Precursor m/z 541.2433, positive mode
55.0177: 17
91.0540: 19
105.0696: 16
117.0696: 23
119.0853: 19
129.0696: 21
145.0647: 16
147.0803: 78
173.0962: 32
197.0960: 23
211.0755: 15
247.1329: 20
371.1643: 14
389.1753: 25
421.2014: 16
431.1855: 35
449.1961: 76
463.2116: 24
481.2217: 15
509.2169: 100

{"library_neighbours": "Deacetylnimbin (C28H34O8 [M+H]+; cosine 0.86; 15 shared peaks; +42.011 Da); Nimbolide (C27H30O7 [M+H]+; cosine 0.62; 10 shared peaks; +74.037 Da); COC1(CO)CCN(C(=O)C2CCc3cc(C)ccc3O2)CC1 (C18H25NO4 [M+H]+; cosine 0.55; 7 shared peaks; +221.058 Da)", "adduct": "[M+H]+", "candidate_formulas": "C26H32F4N4O4 (+0.1 ppm), C30H36O9 (+0.2 ppm), C24H29FN10O4 (+0.5 ppm), C34H36O4S (+4.8 ppm); 201 CHNOPSFCl formulas within 5 ppm", "formula": "C30H36O9", "fragments": "509.2169 C29H33O8+, 449.1961 C27H29O6+, 431.1855 C27H27O5+, 173.0962 C12H13O+, 147.0803 C10H11O+", "np_class": "Terpenoids > Triterpenoids > Limonoids", "groups": "ester, ketone, methoxy, furan", "smiles": "COC(=O)CC1C2(C)C3=C(C)C(c4ccoc4)CC3OC2C(OC(C)=O)C2C(C)(C(=O)OC)C=CC(=O)C21C", "name": "Nimbin", "reported_from": "Azadirachta indica", "instrument": "Orbitrap ID-X, MSn scans merged into one pseudo-MS2", "collision_energy": "NCE 15/20/40/60 merged"}
